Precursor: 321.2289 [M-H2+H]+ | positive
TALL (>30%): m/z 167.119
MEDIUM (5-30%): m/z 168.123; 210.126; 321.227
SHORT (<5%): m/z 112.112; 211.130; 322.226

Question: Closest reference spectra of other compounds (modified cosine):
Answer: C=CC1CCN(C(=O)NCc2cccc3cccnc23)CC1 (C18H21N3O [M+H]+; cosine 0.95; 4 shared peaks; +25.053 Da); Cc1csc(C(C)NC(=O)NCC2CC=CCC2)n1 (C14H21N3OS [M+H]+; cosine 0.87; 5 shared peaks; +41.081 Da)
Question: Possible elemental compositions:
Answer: C17H30N4O2 (+1.2 ppm), C14H31FN4O3 (-2.3 ppm), C16H35ClN2O2 (-4.4 ppm), C15H29F3N4 (+8.8 ppm); 12 CHNOPSFCl formulas within 10 ppm
Question: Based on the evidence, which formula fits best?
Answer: C17H30N4O2
Question: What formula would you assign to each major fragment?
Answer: 167.119 C9H15N2O+
Question: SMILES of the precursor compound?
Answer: COCCn1nc(C)c(CNC(=O)CN2CCC(C)(C)C2)c1C
Question: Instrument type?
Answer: Bruker timsTOF Pro 2
Question: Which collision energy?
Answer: 20 eV
Question: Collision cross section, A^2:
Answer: 177.7
